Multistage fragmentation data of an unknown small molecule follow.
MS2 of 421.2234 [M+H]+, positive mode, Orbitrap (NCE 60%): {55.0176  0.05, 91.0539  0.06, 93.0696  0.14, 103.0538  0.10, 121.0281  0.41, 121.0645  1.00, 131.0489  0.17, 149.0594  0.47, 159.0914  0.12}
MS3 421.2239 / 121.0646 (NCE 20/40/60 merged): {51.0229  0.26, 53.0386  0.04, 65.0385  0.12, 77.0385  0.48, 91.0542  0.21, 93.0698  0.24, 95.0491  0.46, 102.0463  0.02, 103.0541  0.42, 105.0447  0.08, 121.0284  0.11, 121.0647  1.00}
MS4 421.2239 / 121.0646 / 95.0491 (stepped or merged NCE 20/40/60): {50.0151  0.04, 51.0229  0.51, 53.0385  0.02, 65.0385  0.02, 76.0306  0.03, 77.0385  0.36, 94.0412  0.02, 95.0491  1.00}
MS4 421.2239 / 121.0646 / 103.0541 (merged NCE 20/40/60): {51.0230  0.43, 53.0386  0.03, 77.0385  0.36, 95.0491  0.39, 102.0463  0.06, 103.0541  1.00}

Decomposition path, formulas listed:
C24H29N4O3+, minus C16H20N4O2 gives C8H9O+, minus C2H2 gives C6H7O+
C24H29N4O3+, minus C16H20N4O2 gives C8H9O+, minus H2O gives C8H7+
Formula: C24H28N4O3
Smiles: CCOc1ccccc1C(=O)N1CCCC1C(=O)NCc1nc2ccccc2n1CC
